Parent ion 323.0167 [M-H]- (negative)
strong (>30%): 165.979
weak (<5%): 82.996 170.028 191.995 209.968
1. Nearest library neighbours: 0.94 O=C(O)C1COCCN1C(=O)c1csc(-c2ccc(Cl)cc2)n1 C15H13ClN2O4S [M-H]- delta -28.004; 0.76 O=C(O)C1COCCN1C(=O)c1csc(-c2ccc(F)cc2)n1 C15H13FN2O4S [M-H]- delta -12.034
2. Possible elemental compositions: C13H12N2O4S2 (+0.4 ppm), C11H14FO6PS (+2.2 ppm), C18H9FO3S (-5.1 ppm); 106 CHNOPSFCl formulas within 10 ppm
3. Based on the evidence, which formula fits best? C13H12N2O4S2
4. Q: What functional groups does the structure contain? carboxylic acid, amide, morpholine, thiophene, thiazole
5. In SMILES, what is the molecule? O=C(O)C1COCCN1C(=O)c1csc(-c2cccs2)n1
6. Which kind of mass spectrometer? Bruker timsTOF Pro 2
7. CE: 40 eV
8. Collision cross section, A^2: 242.3
